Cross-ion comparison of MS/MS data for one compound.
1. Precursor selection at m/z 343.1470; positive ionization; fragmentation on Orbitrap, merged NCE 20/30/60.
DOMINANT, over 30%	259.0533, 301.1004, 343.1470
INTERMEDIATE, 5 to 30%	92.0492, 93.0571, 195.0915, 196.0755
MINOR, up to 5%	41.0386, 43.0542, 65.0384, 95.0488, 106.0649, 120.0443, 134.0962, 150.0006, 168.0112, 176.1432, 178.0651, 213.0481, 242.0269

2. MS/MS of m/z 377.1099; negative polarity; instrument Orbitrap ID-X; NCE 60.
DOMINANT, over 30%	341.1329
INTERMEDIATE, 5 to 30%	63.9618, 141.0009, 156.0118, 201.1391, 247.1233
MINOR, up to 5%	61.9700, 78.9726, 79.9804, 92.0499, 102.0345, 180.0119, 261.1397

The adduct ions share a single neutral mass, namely 342.1397 from 343.1470 as [M+H]+, 342.1405 from 377.1099 as [M+Cl]-.
Q: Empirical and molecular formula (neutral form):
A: C19H22N2O2S
Q: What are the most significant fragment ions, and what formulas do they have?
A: from the [M+Cl]- precursor, 341.1329 C19H21N2O2S-; 201.1391 C13H17N2-; 141.0009 C6H5O2S-; 63.9618 O2S-; 61.9700 NOS-
Q: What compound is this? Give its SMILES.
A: c1(C(C)C)cccc(C(C)C)c1NC1=NS(=O)(=O)c2ccccc21
